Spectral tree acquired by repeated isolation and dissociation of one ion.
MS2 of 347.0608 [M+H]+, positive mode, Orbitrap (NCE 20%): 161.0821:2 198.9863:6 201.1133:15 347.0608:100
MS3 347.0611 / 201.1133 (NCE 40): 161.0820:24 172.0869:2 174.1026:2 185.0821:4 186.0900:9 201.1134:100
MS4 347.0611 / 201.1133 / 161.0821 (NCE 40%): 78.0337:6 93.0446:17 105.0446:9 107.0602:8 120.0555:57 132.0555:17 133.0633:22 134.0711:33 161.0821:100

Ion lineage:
C14H16BrN6+, minus C3H3BrN2 gives C11H13N4+, minus C3H4 gives C8H9N4+
Proposed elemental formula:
C14H15BrN6
Annotation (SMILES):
Cn1c(N2CC(Cn3cc(Br)cn3)C2)nc2cccnc21
